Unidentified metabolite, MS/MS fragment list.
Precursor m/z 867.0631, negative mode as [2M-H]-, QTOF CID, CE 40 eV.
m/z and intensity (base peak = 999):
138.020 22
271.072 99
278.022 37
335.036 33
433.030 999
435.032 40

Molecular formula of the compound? C17H14N4O6S2. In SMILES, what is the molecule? O=C(COc1ccc([N+](=O)[O-])cc1)Nc1ccc(S(=O)(=O)Nc2nccs2)cc1.
